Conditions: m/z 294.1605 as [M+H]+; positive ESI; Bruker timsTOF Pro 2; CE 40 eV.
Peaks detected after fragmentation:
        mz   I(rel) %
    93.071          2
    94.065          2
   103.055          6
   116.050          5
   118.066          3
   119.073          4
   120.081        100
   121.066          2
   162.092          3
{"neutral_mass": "293.1528", "precursor_ion": "C18H20N3O+", "fragments": "120.081 C8H10N+, 116.050 C8H6N+, 103.055 C8H7+", "formula": "C18H19N3O", "rdbe": "11", "groups": "amide; secondary amine; nitrile; benzene ring", "smiles": "CC(=O)Nc1ccc(CCNCc2ccc(C#N)cc2)cc1"}
